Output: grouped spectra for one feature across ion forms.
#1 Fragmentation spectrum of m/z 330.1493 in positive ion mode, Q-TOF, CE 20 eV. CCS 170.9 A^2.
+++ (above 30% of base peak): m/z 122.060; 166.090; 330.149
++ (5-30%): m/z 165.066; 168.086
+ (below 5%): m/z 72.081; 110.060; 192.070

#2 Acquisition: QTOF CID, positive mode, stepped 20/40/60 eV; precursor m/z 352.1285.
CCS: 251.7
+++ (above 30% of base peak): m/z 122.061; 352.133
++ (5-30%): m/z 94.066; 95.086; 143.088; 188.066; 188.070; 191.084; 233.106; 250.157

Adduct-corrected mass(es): 329.1420 from 330.1493 as [M+H]+, 329.1393 from 352.1285 as [M+Na]+.
FORMULA: C14H23N3O4S
FRAGMENTS: from the [M+H]+ precursor, 192.070 C7H14NO3S+, 166.090 C6H16NO2S+, 165.066 C8H9N2O2+, 122.060 C7H8NO+
SMILES: CCN(C(=O)NCc1ccc(OC)nc1)C(C)CS(C)(=O)=O
